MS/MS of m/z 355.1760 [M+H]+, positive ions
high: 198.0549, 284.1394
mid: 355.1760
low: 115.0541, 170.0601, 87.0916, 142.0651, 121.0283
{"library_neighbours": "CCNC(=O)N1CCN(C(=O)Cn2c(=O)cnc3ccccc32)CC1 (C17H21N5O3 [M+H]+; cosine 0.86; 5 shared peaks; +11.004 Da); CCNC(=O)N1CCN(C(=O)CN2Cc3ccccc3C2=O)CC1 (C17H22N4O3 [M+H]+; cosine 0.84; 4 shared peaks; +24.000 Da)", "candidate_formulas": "C16H26ClF3N2O (+0.4 ppm), C19H22N4O3 (-1.3 ppm), C14H25F3N4OS (-3.9 ppm); 28 CHNOPSFCl formulas within 5 ppm", "formula": "C19H22N4O3", "smiles": "CCNC(=O)N1CCN(C(=O)c2cnccc2Oc2ccccc2)CC1", "instrument": "Orbitrap ID-X", "collision_energy": "NCE 20/30/60 merged"}
